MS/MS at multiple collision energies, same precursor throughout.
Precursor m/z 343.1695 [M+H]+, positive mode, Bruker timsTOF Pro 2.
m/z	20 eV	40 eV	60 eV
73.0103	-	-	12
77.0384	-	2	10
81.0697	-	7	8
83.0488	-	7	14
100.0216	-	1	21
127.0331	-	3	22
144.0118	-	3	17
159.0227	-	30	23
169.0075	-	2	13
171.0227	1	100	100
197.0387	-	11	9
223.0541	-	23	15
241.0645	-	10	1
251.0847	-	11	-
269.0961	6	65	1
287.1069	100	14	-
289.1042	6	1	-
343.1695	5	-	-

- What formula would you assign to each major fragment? 287.1069 C12H19N2O4S+, 269.0961 C12H17N2O3S+, 251.0847 C12H15N2O2S+, 241.0645 C10H13N2O3S+, 223.0541 C10H11N2O2S+, 169.0075 C6H5N2O2S+, 144.0118 C5H6NO2S+, 127.0331 C5H7N2S+
- What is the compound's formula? C16H26N2O4S
- SMILES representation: C1COCCC1C(O)CNc1nc(C)c(C(=O)OC(C)(C)C)s1
